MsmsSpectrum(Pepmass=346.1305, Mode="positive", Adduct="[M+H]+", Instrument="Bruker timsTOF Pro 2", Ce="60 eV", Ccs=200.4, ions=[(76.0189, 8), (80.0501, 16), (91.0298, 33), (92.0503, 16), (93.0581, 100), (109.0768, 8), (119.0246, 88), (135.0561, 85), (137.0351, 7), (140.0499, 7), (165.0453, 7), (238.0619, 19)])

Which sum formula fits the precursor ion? C19H16N5O2+. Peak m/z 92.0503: C6H6N+. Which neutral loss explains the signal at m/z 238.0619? C6H8N2. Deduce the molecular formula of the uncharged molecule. C19H15N5O2. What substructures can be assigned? nitrile, urea, benzene ring, pyridine. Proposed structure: N#Cc1ccc(Oc2ccc(NC(=O)NCc3cccnc3)cn2)cc1.
